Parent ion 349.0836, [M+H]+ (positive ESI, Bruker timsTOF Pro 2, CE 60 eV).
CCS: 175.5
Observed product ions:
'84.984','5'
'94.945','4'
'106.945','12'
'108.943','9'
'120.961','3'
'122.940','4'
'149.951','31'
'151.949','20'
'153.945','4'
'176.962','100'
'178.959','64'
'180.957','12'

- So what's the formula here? C13H18Cl2N4O3
- Canonical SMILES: CN(CC(=O)NC(C)(C)C)C(=O)Cn1ncc(Cl)c(Cl)c1=O
